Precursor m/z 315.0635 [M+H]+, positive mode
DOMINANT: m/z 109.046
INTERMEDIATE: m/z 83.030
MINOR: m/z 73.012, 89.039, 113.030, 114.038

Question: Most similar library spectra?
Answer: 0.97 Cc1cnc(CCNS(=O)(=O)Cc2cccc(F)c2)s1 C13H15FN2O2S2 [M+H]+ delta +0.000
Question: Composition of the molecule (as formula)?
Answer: C13H15FN2O2S2
Question: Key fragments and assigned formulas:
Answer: 109.046 C7H6F+
Question: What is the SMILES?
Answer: C(Cc1ncc(C)s1)NS(=O)(=O)Cc1ccccc1F
Question: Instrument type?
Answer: Bruker timsTOF Pro 2
Question: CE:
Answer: 60 eV
Question: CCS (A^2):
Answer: 165.7
